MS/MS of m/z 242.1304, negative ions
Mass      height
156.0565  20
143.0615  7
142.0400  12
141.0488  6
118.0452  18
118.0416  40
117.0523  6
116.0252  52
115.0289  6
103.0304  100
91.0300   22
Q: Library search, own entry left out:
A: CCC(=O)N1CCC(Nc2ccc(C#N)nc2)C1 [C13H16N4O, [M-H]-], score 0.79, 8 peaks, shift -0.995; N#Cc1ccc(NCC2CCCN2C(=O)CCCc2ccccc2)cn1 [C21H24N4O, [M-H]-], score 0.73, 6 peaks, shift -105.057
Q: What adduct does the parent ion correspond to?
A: [M-H]-
Q: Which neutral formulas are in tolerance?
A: C14H17N3O (+2.1 ppm), C11H18FN3O2 (-2.6 ppm), C13H22ClNO (-5.4 ppm); 8 CHNOPSFCl formulas within 10 ppm
Q: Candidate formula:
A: C14H17N3O
Q: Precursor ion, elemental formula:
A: C14H16N3O-
Q: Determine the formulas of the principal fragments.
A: 156.0565 C9H6N3-, 118.0416 C6H4N3-, 116.0252 C6H2N3-, 103.0304 C6H3N2-, 91.0300 C5H3N2-
Q: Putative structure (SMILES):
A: c1nc(C#N)ccc1NC1C2CCOC2C1(C)C
Q: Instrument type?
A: Bruker timsTOF Pro 2
Q: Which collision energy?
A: 60 eV
Q: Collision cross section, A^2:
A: 158.2
